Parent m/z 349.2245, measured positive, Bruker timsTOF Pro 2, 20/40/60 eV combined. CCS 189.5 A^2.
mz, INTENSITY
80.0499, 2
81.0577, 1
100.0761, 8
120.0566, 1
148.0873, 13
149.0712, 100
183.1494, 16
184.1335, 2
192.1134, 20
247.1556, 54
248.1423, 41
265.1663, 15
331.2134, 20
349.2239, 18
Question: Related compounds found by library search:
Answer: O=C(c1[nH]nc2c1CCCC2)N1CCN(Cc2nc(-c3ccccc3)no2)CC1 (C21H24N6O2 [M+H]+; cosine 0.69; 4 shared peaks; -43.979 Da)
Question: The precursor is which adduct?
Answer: [M+H]+
Question: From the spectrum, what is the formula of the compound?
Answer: C18H28N4O3
Question: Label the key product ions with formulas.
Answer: 331.2134 C18H27N4O2+, 265.1663 C13H21N4O2+, 247.1556 C13H19N4O+, 192.1134 C10H14N3O+, 183.1494 C10H19N2O+, 149.0712 C8H9N2O+, 148.0873 C8H10N3+, 100.0761 C5H10NO+
Question: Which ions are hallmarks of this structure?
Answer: 100.0761 = methylene-morpholinium
Question: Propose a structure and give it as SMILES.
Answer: CCCCC(=O)NCC1COCCN1C(=O)c1cc(C2CC2)n(C)n1
